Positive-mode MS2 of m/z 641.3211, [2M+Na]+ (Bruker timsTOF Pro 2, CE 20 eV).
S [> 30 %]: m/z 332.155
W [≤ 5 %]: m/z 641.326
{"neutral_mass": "309.1653", "formula": "C16H21F2N3O"}
